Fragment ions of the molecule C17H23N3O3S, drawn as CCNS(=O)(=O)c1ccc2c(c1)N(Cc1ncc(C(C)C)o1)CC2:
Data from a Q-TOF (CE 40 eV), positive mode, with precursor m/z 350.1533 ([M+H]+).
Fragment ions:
m/z|Rel. Int.|Annotation
82.0653|9.3|C5H8N+
96.0811|7.7|C6H10N+
124.0762|31.3|C7H10NO+
130.0654|5.2|C9H8N+
131.0736|10.6|C9H9N+
132.0814|11.7|C9H10N+
171.0934|7.3|
213.1393|9.8|C14H17N2+
226.1112|9.3|C14H14N2O+
239.0859|100.0|C11H15N2O2S+
241.1343|14.5|C15H17N2O+
Collision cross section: 182.7
